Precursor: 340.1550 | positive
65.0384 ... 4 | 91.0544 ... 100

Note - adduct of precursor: [M+H]+
Neutral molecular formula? C20H21NO4
Label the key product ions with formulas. 91.0544 C7H7+
In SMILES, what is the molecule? O=C(COCc1ccccc1)N1CC(C(=O)O)C(c2ccccc2)C1
MS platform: Bruker timsTOF Pro 2
CE: 60 eV
Collision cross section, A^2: 180.9
